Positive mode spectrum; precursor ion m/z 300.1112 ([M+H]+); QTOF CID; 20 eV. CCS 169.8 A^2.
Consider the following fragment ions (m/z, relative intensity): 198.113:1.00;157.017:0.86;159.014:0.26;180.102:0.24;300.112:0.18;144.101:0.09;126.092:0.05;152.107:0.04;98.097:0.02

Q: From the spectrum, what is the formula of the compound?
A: C13H18ClN3O3
Q: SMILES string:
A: CC1CCC(C(=O)O)CN1C(=O)CCn1cc(Cl)cn1
